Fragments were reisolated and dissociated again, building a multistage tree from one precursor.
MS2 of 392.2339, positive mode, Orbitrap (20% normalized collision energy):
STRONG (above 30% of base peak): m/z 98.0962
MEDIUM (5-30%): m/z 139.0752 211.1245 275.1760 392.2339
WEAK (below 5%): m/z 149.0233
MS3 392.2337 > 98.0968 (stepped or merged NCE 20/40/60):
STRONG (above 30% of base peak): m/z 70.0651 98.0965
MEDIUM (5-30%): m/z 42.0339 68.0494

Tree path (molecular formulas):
C24H30N3O2+ -(C18H18N2O2)-> C6H12N+
Q: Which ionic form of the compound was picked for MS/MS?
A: [M+H]+
Q: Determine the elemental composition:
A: C24H29N3O2
Q: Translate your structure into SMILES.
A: COc1ccc(C(CNC(=O)C2CCCCN2C)c2c[nH]c3ccccc23)cc1
